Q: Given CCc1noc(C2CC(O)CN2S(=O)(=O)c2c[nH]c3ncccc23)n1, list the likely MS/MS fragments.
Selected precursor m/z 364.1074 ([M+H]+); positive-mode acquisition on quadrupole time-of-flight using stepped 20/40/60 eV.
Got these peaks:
+++ (above 30% of base peak): 86.0603	133.0404	181.0074
++ (5-30%): 68.0499	78.0341	117.0455	118.0526	183.0049	184.1088	266.0598	364.1079
+ (below 5%): 90.0342	199.0183
Collision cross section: 181.9
